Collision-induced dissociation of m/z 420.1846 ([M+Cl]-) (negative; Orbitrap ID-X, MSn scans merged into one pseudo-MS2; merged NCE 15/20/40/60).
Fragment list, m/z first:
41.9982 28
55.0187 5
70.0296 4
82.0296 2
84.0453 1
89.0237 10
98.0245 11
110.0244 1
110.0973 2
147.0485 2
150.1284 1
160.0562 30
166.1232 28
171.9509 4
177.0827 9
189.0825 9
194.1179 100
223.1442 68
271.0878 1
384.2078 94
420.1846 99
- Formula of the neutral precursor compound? C22H28FN3O2
- SMILES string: O=C(NC1CCCCCC1)C1CC(=O)N(CCc2c[nH]c3ccc(F)cc23)C1
